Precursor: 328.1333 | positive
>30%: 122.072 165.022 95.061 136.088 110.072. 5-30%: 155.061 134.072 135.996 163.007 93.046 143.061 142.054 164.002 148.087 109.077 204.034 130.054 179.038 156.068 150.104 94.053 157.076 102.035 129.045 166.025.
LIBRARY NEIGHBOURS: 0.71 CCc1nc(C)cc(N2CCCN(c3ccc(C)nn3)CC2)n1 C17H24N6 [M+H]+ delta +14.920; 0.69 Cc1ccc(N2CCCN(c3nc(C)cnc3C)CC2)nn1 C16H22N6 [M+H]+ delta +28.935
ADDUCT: [M+H]+
FORMULA: C17H18ClN5
FRAGMENTS: 165.022 C8H6ClN2+; 122.072 C6H8N3+; 95.061 C5H7N2+
SMILES: Cc1ccc(N2CCCN(c3ccc(C#N)c(Cl)c3)CC2)nn1
INSTRUMENT: Bruker timsTOF Pro 2
COLLISION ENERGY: 60 eV
CCS: 166.8
